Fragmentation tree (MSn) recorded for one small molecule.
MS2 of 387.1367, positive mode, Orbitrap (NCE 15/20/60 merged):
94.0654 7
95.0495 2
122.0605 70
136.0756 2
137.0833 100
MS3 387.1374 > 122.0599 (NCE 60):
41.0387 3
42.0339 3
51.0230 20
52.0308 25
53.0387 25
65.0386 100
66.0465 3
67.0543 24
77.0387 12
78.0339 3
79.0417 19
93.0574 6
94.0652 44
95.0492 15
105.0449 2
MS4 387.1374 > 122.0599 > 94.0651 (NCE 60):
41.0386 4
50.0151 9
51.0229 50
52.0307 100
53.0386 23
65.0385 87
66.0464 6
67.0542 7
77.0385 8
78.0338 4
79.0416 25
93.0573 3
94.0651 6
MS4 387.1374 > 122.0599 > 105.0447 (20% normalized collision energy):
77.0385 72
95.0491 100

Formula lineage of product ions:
C20H23N2O4S+ -(C13H15NO3S)-> C7H8NO+ -(CO)-> C6H8N+
ADDUCT: [M+H]+
FORMULA: C20H22N2O4S
SMILES: COc1ccccc1N(C)S(=O)(=O)c1ccc2c(c1)N(C(=O)C1CC1)CC2
